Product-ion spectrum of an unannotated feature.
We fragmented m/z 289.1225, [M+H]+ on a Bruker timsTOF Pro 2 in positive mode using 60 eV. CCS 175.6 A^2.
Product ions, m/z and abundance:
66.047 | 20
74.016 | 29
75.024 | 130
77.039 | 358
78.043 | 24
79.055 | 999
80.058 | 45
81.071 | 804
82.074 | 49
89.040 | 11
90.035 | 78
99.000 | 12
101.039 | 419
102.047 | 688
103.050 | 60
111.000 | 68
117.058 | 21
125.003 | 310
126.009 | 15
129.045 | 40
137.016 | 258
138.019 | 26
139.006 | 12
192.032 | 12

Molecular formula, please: C15H17ClN4
Which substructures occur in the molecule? secondary amine, benzene ring, aryl chloride
Please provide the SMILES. Clc1ccc(-n2ncc(CNC3CCC4CC43)n2)cc1
